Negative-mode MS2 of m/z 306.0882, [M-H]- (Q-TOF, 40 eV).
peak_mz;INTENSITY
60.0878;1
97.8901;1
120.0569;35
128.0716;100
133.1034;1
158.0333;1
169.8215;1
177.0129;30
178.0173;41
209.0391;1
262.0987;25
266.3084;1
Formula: C16H18ClNO3. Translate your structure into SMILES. O=C(O)C1CCN(C(=O)C2CC2c2cccc(Cl)c2)CC1. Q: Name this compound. 1-[2-(3-chlorophenyl)cyclopropanecarbonyl]piperidine-4-carboxylic acid.
